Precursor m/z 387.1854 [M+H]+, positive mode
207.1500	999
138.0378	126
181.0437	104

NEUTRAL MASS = 386.1776
FORMULA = C20H26N4O2S
FRAGMENTS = 207.1500 C12H19N2O+, 181.0437 C8H9N2OS+, 138.0378 C7H8NS+
NAME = N-[cyclopropyl(1,3-thiazol-2-yl)methyl]-4-(2-phenoxyethyl)piperazine-1-carboxamide
SMILES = O=C(NC(c1nccs1)C1CC1)N1CCN(CCOc2ccccc2)CC1
INSTRUMENT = Bruker timsTOF Pro 2
COLLISION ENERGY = 20 eV
CCS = 196.5
